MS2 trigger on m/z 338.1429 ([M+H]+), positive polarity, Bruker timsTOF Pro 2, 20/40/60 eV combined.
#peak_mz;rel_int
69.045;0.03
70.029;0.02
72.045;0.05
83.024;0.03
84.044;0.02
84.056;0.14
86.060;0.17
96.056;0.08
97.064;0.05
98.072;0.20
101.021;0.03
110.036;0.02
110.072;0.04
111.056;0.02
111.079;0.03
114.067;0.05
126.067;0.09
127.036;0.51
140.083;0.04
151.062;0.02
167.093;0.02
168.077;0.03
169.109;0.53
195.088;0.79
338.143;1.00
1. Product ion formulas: 195.088 C8H11N4O2+; 127.036 C7H5F2+; 98.072 C4H8N3+
2. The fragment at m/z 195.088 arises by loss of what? C7H7F2N
3. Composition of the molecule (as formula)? C15H17F2N5O2
4. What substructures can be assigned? urea; benzene ring; morpholine; aryl fluoride
5. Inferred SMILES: Cn1cnnc1C1CN(C(=O)NCc2ccc(F)c(F)c2)CCO1
6. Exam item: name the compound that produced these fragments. N-[(3,4-difluorophenyl)methyl]-2-(4-methyl-4H-1,2,4-triazol-3-yl)morpholine-4-carboxamide
